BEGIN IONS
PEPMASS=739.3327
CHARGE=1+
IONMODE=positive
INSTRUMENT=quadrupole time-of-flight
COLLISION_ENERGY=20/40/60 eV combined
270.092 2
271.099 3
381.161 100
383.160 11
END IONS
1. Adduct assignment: [2M+Na]+
2. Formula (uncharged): C20H26N2O2S
3. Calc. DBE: 9
4. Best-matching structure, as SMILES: C(Sc1ccccc1C(=O)N1CCCCCCC1)c1c(C)noc1C
